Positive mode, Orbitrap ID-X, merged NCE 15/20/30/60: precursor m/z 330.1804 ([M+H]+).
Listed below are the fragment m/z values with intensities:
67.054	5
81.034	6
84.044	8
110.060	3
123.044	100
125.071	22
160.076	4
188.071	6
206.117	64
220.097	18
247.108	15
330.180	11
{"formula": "C18H23N3O3", "smiles": "Cc1cc(OC2CCN(C(=O)c3cc(C)oc3C)CC2)nc(C)n1"}
